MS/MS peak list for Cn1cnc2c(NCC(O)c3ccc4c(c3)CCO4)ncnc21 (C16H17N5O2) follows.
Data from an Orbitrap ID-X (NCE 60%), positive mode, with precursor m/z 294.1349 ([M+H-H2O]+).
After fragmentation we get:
<pre>
• 91.054 [42]
• 108.056 [17]
• 115.054 [98]
• 117.070 [72]
• 133.051 [36]
• 133.065 [13]
• 145.065 [100]
• 150.077 [79]
• 161.083 [36]
• 250.085 [12]
• 265.108 [51]
• 294.135 [12]
</pre>
